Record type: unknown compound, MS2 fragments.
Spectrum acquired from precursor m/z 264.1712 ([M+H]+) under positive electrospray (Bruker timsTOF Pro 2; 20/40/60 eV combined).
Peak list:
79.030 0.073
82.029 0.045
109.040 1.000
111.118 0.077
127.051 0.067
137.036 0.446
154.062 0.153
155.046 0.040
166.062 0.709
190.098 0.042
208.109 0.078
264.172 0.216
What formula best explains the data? C14H21N3O2. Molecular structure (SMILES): COc1cncc(C(=O)N2CC(C)(C)C2C(C)C)n1. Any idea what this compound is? 2-[3,3-dimethyl-2-(propan-2-yl)azetidine-1-carbonyl]-6-methoxypyrazine.
